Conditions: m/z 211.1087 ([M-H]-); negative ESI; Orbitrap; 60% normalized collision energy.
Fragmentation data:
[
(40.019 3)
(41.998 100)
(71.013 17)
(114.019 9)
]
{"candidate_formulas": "C8H18F2N2S (+0.5 ppm), C10H16N2O3 (-0.5 ppm), C5H17ClN6O (+3.5 ppm)", "formula": "C10H16N2O3", "fragments": "114.019 C4H4NO3-, 71.013 C3H3O2-, 41.998 CNO-, 40.019 C2H2N-", "smiles": "CC(NC(=O)N1CC2CCC1C2)C(=O)O"}
